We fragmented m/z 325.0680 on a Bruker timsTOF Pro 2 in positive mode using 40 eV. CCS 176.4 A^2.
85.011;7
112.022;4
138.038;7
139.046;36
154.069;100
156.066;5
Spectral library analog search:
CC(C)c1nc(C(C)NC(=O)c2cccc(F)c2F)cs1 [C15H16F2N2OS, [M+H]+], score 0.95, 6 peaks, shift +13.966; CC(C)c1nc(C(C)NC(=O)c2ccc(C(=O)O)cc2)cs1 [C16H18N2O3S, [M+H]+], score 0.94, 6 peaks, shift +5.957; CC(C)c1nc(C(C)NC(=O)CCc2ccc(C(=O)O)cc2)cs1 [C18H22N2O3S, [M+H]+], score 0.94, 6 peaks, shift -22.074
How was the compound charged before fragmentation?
[M+H]+
Give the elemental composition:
C14H16N2O3S2
Enter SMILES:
CC(C)c1nc(C(C)NC(=O)c2ccc(C(=O)O)s2)cs1
